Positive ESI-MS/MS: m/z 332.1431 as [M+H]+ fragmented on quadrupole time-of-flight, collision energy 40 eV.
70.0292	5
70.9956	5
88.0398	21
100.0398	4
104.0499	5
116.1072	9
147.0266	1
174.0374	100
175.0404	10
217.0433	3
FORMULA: C17H21N3O2S
FRAGMENTS: 174.0374 C10H8NS+, 116.1072 C6H14NO+, 100.0398 C4H6NO2+, 88.0398 C3H6NO2+, 70.0292 C3H4NO+
SMILES: CC1CCOCCN1C(=O)NCc1csc(-c2ccccc2)n1
